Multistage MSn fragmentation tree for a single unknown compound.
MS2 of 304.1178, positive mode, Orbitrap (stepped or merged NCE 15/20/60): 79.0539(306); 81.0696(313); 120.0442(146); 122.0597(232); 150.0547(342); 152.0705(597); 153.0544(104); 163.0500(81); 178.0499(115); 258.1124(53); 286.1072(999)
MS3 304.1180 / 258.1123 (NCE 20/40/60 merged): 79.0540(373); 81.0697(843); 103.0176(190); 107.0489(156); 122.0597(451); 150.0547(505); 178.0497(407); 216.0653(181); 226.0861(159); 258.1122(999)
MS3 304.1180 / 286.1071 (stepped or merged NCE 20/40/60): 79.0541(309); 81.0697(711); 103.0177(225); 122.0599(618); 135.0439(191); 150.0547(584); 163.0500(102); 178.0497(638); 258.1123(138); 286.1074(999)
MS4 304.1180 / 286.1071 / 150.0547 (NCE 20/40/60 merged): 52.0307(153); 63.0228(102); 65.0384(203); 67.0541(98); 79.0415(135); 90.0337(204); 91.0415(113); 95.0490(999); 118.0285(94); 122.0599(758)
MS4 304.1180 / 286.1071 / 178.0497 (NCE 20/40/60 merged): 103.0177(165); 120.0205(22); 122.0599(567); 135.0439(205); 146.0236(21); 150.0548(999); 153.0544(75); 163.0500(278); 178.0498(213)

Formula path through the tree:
C16H18NO5+, minus CH2O2 gives C15H16NO3+
C16H18NO5+, minus H2O gives C16H16NO4+, minus C8H8O2 gives C8H8NO2+
C16H18NO5+, minus H2O gives C16H16NO4+, minus C7H8O gives C9H8NO3+
Precursor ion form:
[M+H]+
Anyone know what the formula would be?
C16H17NO5
Structure, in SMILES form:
C1C=CCC(C(=O)O)C1C(=O)Nc1ccc(C(=O)OC)cc1
